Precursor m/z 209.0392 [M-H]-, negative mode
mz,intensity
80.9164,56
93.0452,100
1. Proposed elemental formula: C9H10N2O2S
2. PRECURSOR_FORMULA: C9H9N2O2S-
3. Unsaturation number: 6
4. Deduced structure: CCc1nc2sc(C)cn2c1C(=O)O
5. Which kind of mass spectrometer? Orbitrap ID-X
6. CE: NCE 60
